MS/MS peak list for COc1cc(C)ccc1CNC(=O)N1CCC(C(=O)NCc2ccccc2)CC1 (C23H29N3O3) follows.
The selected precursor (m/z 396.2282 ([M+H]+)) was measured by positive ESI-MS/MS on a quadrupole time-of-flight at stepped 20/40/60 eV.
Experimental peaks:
TALL, above 30% of base peak:
135.0812; 105.0702
MEDIUM, 5-30%:
79.0544; 112.0761; 77.0387
SHORT, below 5%:
103.0547; 91.0544; 107.0859; 84.0808
CCS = 197.0
